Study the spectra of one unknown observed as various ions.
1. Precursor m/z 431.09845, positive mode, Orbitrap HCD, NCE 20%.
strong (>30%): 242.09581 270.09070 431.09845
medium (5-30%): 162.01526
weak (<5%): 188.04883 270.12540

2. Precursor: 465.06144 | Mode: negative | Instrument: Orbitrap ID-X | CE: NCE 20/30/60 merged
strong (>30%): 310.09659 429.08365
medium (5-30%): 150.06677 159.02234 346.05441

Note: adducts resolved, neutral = 430.0912 from 431.09845 as [M+H]+, 430.0920 from 465.06144 as [M+Cl]-.
{"formula": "C15H22N6O3S3", "fragments": "from the [M+Cl]- precursor, 429.08365 C15H21N6O3S3-", "smiles": "CCSc1nnc(NC(=O)C2CCN(S(=O)(=O)c3cn(CC)cn3)CC2)s1", "name": "1-[(1-ETHYL-1H-IMIDAZOL-4-YL)SULFONYL]-N-[5-(ETHYLSULFANYL)-1,3,4-THIADIAZOL-2-YL]PIPERIDINE-4-CARBOXAMIDE"}
